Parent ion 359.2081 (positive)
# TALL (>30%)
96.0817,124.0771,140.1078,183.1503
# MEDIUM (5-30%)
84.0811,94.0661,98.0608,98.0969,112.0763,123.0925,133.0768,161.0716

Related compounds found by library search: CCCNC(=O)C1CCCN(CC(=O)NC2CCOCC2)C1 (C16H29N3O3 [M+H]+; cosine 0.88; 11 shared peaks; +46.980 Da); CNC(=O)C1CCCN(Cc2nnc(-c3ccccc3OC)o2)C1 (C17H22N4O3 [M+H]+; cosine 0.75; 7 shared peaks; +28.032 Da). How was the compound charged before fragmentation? [M+H]+. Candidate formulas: C19H26N4O3 (+0.9 ppm), C13H32Cl2N6O (-1.8 ppm), C18H31ClN2O3 (-4.2 ppm), C16H32F2O4S (+5.3 ppm), C12H31N4O6P (+7.5 ppm); 45 CHNOPSFCl formulas within 10 ppm. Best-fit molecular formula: C19H26N4O3. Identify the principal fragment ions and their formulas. 140.1078 C8H14NO+, 124.0771 C7H10NO+, 96.0817 C6H10N+. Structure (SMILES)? CCCNC(=O)C1CCCN(CC(=O)N2CC(=O)Nc3ccccc32)C1. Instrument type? Bruker timsTOF Pro 2. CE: 60 eV. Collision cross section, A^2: 193.5.
